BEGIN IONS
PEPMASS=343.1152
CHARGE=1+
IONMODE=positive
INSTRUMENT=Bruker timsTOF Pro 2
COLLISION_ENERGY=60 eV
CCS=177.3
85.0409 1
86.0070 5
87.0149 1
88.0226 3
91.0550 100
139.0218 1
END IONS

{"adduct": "[M+H]+", "neutral_mass": "342.1072", "precursor_ion": "C15H23N2O3S2+", "fragments": "91.0550 C7H7+, 88.0226 C3H6NS+, 86.0070 C3H4NS+", "formula": "C15H22N2O3S2", "rdbe": "6", "groups": "amide, sulfonamide, thioether, benzene ring", "smiles": "Cc1cccc(S(=O)(=O)N2CSCC2C(=O)NC(C)(C)C)c1"}
